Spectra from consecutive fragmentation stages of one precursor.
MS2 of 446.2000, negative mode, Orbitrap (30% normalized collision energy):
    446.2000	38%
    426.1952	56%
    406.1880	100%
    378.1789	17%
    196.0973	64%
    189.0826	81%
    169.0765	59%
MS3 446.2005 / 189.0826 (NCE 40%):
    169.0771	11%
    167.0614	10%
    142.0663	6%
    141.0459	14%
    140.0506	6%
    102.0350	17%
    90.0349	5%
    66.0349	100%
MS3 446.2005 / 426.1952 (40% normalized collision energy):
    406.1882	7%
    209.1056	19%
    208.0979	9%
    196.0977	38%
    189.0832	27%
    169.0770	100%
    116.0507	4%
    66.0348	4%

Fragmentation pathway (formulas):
C22H26F2N5O3-, minus FH gives C22H25FN5O3-
Which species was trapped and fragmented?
[M-H]-
Suggest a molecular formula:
C22H27F2N5O3
Give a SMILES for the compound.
CC(F)(F)c1ccc(Cn2cc(CCNC(=O)C34CCC(C(=O)O)(CC3)CC4)nn2)nc1
